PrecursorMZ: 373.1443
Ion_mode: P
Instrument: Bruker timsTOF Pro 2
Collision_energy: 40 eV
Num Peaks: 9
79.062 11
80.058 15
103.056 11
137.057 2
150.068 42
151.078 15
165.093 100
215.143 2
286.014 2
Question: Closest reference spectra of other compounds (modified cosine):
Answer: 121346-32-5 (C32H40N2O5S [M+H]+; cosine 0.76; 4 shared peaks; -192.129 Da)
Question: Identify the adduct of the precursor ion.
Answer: [M+H]+
Question: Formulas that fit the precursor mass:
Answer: C16H24N2O6S (+4.1 ppm), C19H26F2OS2 (-6.2 ppm), C21H24O4S (-6.7 ppm), C11H20ClF3N8O (-8.2 ppm), C22H19F3O2 (+8.9 ppm); 108 CHNOPSFCl formulas within 10 ppm
Question: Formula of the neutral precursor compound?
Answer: C16H24N2O6S
Question: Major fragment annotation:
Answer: 150.068 C9H10O2+
Question: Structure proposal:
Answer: COc1ccc(CCNS(=O)(=O)N2CCC(C(=O)O)CC2)c(OC)c1
Question: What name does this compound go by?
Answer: 1-{[2-(2,4-dimethoxyphenyl)ethyl]sulfamoyl}piperidine-4-carboxylic acid
